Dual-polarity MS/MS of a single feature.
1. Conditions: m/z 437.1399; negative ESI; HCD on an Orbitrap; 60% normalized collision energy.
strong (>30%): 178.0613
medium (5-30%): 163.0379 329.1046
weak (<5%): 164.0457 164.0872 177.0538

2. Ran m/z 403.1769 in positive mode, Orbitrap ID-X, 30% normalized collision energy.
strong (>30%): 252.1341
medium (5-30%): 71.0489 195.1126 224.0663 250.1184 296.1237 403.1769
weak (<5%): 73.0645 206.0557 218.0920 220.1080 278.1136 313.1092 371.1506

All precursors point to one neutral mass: 402.1705 from 437.1399 as [M+Cl]-, 402.1696 from 403.1769 as [M+H]+.
Q: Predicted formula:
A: C20H23FN4O4
Q: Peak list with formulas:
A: from the [M+H]+ precursor, 313.1092 C16H14FN4O2+, 252.1341 C12H18N3O3+, 250.1184 C12H16N3O3+, 71.0489 C4H7O+
Q: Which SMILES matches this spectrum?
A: COCCCn1c(C(=O)Nc2ccc(C)c(F)c2)cc2c(=O)n(C)c(=O)n(C)c21
